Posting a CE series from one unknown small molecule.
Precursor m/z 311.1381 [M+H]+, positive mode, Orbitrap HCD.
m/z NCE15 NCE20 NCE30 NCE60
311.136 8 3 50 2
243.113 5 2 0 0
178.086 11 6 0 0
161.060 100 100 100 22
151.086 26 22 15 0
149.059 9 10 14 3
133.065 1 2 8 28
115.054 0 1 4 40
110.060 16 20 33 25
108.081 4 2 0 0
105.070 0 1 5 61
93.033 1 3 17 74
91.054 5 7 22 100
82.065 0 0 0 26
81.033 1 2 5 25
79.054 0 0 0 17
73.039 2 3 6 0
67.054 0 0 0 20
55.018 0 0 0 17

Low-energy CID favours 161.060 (C10H9O2+), whereas high-energy CID favours 91.054 (C7H7+).
Question: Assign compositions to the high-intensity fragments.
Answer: 178.086 C10H12NO2+; 161.060 C10H9O2+; 151.086 C8H11N2O+; 149.059 C9H9O2+; 133.065 C9H9O+; 115.054 C9H7+; 110.060 C6H8NO+; 105.070 C8H9+
Question: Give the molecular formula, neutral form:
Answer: C18H18N2O3
Question: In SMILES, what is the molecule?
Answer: O=C(NCc1ccccc1)NCC(c1ccco1)c1ccco1
